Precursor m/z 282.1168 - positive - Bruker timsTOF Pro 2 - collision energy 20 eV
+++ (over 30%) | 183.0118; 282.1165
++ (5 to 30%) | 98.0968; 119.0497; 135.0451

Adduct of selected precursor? [M+H]+. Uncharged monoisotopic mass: 281.1086. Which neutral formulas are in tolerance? C9H14F3N5O2 (-1.6 ppm), C14H19NO3S (+3.4 ppm), C12H21F2NS2 (+4.2 ppm), C9H20ClN5OS (+6.5 ppm); 20 CHNOPSFCl formulas within 10 ppm. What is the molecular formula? C14H19NO3S. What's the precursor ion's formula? C14H20NO3S+. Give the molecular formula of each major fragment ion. 183.0118 C8H7O3S+; 119.0497 C8H7O+; 98.0968 C6H12N+. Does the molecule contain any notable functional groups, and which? sulfonamide; benzene ring; piperidine. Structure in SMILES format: O1CCc2cc(S(=O)(=O)N3CCCC(C)C3)ccc21.
